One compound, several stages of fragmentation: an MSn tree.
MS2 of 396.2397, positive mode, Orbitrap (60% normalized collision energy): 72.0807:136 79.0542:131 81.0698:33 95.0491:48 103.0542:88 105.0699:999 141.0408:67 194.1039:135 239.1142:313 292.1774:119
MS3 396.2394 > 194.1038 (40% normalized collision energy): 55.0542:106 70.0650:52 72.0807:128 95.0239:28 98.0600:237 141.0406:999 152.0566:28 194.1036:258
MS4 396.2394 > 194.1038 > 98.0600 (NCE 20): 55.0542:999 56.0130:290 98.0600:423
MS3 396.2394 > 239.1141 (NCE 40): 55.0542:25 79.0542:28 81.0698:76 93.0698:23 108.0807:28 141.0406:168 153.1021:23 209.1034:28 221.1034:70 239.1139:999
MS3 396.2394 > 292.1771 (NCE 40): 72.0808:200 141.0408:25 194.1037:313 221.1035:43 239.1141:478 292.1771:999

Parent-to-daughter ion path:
C22H30N5O2+ -(C14H18O)-> C8H12N5O+ -(C3H4N4)-> C5H8NO+
C22H30N5O2+ -(C8H8)-> C14H22N5O2+
What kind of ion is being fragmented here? [M+H]+
Formula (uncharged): C22H29N5O2
Deduced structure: C(Cn1c(C(=O)N2CCCC2)nnc1N1CCC2(CCOC2)C1)c1ccccc1
